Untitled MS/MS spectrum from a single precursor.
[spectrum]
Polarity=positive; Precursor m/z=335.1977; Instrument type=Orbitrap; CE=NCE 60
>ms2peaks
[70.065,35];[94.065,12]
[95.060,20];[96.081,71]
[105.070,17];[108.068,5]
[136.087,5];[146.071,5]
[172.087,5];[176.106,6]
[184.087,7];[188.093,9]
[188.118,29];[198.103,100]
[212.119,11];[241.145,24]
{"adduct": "[M+H]+", "formula": "C19H22N6", "smiles": "Cc1ccnc(CN2CCC(c3nc(-c4ccccc4)n[nH]3)CC2)n1"}
